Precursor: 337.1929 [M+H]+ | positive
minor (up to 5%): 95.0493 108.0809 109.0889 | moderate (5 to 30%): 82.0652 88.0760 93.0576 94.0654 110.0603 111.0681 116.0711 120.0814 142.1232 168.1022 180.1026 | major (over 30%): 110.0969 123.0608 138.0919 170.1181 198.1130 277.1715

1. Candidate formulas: C18H25FN2O3 (+2.1 ppm), C10H24N8O5 (-4.0 ppm), C16H24F4N2O (+9.4 ppm); 33 CHNOPSFCl formulas within 10 ppm
2. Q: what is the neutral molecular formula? C18H25FN2O3
3. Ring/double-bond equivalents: 7
4. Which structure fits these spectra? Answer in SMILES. COC(=O)C(C)N1CCC(C(=O)NCc2ccc(C)c(F)c2)CC1
5. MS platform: Bruker timsTOF Pro 2
6. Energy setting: 40 eV
7. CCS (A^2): 184.0
